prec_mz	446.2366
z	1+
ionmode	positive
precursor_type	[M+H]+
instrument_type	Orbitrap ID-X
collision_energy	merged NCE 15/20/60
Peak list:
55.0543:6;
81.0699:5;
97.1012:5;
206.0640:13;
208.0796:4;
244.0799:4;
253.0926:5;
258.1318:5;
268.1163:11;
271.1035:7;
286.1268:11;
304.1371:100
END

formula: C25H35NO4S
smiles: CC1CCC(C(=O)N(c2cc(C#CC(C)(C)C)sc2C(=O)O)C2CCC(O)CC2)CC1
name: Lomibuvir
